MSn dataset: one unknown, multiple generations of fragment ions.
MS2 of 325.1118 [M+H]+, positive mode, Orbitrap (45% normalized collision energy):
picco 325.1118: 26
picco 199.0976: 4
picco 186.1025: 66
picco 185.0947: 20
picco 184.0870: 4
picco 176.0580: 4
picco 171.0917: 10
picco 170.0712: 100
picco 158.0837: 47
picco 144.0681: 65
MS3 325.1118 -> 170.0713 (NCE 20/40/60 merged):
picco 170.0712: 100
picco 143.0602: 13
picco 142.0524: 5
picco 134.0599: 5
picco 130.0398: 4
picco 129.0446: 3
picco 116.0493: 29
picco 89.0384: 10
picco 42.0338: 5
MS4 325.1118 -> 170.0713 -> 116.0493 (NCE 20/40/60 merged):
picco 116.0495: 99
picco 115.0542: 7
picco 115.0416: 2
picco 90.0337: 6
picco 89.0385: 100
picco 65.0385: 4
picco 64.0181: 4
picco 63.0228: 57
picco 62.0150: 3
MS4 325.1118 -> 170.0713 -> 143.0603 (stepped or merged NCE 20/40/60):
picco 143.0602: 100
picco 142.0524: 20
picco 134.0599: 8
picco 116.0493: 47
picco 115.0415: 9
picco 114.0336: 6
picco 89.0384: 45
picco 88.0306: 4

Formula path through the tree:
C17H17N4OS+ -(C7H9NOS)-> C10H8N3+ -(C2H2N2)-> C8H6N+
C17H17N4OS+ -(C7H9NOS)-> C10H8N3+ -(CHN)-> C9H7N2+
Formula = C17H16N4OS
Smiles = CC(=NNC(=O)Cc1cccs1)c1ccc(-n2ccnc2)cc1
